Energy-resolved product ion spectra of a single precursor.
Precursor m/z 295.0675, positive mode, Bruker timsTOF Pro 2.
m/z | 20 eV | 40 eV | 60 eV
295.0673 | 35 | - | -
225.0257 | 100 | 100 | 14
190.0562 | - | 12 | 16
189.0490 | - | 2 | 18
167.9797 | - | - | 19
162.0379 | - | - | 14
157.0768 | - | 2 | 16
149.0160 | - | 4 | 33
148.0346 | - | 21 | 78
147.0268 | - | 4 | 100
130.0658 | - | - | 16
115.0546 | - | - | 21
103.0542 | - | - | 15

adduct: [M+H]+
formula: C14H15ClN2OS
smiles: Cc1sc(NC(=O)C(C)C)nc1-c1ccc(Cl)cc1
